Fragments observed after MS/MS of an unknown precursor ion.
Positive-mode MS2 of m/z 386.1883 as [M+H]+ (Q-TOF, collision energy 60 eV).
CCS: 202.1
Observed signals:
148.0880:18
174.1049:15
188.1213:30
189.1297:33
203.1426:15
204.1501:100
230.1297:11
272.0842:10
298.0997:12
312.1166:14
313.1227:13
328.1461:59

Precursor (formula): C21H25FN3O3+
Give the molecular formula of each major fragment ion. 328.1461 C18H19FN3O2+, 312.1166 C17H15FN3O2+, 204.1501 C12H18N3+
Annotation, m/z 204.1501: C12H18N3+
If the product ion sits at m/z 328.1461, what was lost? C3H6O
Which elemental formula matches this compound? C21H24FN3O3
Unsaturation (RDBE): 11
Inferred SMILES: COc1ccc(F)c(C(=O)Nc2ccc3c(c2)nc(C(C)(C)C)n3C)c1OC
